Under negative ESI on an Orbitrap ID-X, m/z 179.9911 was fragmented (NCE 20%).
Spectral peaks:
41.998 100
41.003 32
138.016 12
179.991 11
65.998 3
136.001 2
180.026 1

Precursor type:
[M-H]-
Proposed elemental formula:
C5H2F3NO3
Present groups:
carboxylic acid, trifluoromethyl
Molecular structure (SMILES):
O=C(O)c1cc(C(F)(F)F)no1
